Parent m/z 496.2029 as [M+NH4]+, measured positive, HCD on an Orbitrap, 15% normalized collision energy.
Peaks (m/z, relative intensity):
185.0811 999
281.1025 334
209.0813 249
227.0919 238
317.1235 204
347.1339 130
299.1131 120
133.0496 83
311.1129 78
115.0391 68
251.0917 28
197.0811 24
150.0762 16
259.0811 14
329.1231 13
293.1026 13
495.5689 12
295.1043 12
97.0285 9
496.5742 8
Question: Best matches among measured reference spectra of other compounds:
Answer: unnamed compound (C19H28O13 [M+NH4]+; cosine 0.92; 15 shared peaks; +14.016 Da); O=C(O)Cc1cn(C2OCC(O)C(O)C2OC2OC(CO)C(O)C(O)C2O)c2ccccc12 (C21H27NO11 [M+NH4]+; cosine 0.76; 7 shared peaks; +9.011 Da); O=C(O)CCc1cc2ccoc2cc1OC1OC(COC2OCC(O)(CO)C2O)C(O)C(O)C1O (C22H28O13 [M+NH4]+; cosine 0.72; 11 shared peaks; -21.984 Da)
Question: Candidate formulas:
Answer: C20H30O13 (+0.9 ppm), C25H26F4N2OS (-2.3 ppm), C23H34ClF2O2PS (+3.6 ppm); 158 CHNOPSFCl formulas within 5 ppm
Question: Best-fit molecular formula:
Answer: C20H30O13
Question: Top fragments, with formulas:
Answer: 281.1025 C14H17O6+; 209.0813 C11H13O4+; 185.0811 C9H13O4+
Question: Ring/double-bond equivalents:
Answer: 6
Question: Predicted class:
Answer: Organic oxygen compounds > Organooxygen compounds > Carbohydrates and carbohydrate conjugates
Question: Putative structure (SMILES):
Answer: C1OC(OCC2OC(Oc3cc(OC)c(OC)c(OC)c3)C(O)C(O)C2O)C(O)C(O)C1O
